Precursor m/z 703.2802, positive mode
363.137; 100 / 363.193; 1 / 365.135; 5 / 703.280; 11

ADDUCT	[2M+Na]+
FORMULA	C16H24N2O4S
INSTRUMENT	Bruker timsTOF Pro 2
COLLISION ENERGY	20 eV
CCS	261.5
